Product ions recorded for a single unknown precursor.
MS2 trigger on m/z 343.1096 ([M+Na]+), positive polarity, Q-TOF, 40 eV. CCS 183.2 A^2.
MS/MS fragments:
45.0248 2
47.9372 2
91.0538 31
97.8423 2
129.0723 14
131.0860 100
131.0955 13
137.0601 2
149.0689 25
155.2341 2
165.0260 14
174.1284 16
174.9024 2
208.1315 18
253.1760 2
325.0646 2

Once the [M+Na]+ adduct is accounted for, M = 343.1096 - 22.9892 = 320.1204 Da.
57 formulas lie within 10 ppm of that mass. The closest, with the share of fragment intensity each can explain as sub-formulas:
C13H21FN2O4S -0.7 ppm, 95%
C16H20N2O3S +2.9 ppm, 95%
C12H19F2N4O2P -3.1 ppm, 89%
C10H21N6O2PS +6.1 ppm, 94%
C13H18F2N2O5 +6.3 ppm, 88%
Equal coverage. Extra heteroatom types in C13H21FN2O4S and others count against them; C16H20N2O3S stands (+2.9 ppm, RDBE 8).
My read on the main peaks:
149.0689 C6H10N2NaO+, loss of C10H10O2S
131.0860 C10H11+, loss of C6H9N2NaO3S
91.0538 C7H7+, loss of C9H13N2NaO3S; benzyl/tropylium
Substructures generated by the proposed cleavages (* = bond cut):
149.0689 *Cc1noc(CCC)n1
131.0860 *C1CCCc2ccccc21
91.0538 *Cc1ccccc1*
Compound: CCCc1nc(CS(=O)(=O)C2CCCc3ccccc32)no1; Formula: C16H20N2O3S
